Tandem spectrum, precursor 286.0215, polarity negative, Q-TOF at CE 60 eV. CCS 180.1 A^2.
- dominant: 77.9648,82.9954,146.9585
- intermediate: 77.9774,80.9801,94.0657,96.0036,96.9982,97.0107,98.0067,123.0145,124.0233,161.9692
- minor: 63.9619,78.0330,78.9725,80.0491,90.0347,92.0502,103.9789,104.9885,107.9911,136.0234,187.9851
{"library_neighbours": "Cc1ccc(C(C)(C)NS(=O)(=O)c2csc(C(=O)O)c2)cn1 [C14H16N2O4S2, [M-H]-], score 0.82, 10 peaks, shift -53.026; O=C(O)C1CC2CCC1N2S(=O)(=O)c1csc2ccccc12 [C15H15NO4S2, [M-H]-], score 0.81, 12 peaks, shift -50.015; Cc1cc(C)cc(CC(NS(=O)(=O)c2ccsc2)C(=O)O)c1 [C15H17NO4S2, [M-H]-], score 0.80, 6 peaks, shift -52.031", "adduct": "[M-H]-", "candidate_formulas": "C11H13NO4S2 (+0.6 ppm), C10H9NO9 (+3.6 ppm), C9H16ClFNO2PS (-8.4 ppm), C8H15Cl2N3O2S (+9.0 ppm); 46 CHNOPSFCl formulas within 10 ppm", "formula": "C11H13NO4S2", "precursor_ion": "C11H12NO4S2-", "fragments": "146.9585 C4H3O2S2-, 82.9954 C4H3S-, 77.9648 NO2S-", "groups": "carboxylic acid, sulfonamide, pyrrolidine, thiophene", "smiles": "O=C(O)C1CC2CCC1N2S(=O)(=O)c1ccsc1"}
